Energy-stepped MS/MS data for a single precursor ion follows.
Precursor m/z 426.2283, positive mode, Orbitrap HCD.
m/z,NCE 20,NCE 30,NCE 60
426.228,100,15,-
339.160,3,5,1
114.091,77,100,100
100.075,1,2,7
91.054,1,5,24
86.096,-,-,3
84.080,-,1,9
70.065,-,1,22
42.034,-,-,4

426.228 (C26H28N5O+) dominates at low energy and 114.091 (C6H12NO+) at high energy.
Which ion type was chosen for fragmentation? [M+H]+. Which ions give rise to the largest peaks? 114.091 C6H12NO+, 91.054 C7H7+, 70.065 C4H8N+. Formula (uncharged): C26H27N5O. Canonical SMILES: Cc1c(Cc2ccccc2)c(NCCN2CCOCC2)n2c(nc3ccccc32)c1C#N. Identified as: 2-benzyl-3-methyl-1-{[2-(morpholin-4-yl)ethyl]amino}pyrido[1,2-a]benzimidazole-4-carbonitrile.
